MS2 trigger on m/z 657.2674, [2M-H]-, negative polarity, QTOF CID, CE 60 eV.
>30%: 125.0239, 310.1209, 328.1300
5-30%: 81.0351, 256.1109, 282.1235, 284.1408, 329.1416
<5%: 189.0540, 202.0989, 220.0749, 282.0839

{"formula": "C17H19N3O4", "name": "rac-(1R,2R)-2-({1-[(4-methoxyphenyl)methyl]-1H-pyrazol-5-yl}carbamoyl)cyclobutane-1-carboxylic acid", "smiles": "COc1ccc(Cn2nccc2NC(=O)C2CCC2C(=O)O)cc1"}
